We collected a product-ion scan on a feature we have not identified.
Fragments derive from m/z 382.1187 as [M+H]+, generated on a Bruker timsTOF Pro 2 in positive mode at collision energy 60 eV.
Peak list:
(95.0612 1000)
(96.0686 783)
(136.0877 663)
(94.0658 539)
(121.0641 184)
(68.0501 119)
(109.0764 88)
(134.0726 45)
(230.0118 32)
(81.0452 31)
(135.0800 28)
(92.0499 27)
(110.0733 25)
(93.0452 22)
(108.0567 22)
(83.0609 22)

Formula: C18H16ClN7O
Smiles: Cn1nc(C2CC2)nc1Cn1cnc2c(cnn2-c2cccc(Cl)c2)c1=O
